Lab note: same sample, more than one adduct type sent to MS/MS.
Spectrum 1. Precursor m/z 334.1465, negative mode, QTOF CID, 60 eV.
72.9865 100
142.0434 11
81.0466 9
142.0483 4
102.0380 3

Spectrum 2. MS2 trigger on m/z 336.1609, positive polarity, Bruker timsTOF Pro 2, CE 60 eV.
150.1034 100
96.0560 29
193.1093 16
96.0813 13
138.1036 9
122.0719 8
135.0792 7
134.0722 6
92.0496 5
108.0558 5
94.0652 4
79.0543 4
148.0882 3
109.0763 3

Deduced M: 335.1538 from 334.1465 as [M-H]-, 335.1536 from 336.1609 as [M+H]+.
{"formula": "C14H21N7OS", "fragments": "from the [M+H]+ precursor, 193.1093 C9H13N4O+; 150.1034 C8H12N3+; 138.1036 C7H12N3+; 122.0719 C6H8N3+; 96.0560 C4H6N3+", "smiles": "c12nnc(CNC(=O)Nc3nnc(CCC)s3)n1CCCCC2"}
